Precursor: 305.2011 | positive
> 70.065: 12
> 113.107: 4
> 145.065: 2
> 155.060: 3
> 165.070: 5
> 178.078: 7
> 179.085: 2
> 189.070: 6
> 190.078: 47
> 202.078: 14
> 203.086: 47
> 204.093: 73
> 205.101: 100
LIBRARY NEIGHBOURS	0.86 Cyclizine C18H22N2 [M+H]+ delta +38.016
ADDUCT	[M+H]+
CANDIDATE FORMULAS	C13H25F5N2 (+0.1 ppm), C21H24N2 (-0.4 ppm), C18H25FN2O (-4.2 ppm); 6 CHNOPSFCl formulas within 5 ppm
FORMULA	C21H24N2
RDBE	11
SMILES	CN1CCN(CC2c3ccccc3C=Cc3ccccc32)CC1
INSTRUMENT	Orbitrap ID-X
COLLISION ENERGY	60% (normalized)
